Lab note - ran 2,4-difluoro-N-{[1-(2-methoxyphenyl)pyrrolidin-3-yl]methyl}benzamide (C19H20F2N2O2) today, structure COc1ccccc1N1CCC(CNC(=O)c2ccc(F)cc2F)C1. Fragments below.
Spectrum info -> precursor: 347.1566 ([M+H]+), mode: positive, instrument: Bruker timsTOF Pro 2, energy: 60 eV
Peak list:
|| ProductMz || int ||
|| 113.021 || 26 ||
|| 120.045 || 35 ||
|| 121.053 || 24 ||
|| 133.053 || 5 ||
|| 134.060 || 5 ||
|| 136.076 || 6 ||
|| 141.016 || 100 ||
|| 146.061 || 4 ||
|| 160.077 || 6 ||
|| 172.077 || 6 ||
|| 174.092 || 6 ||
|| 188.108 || 3 ||
CCS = 178.9
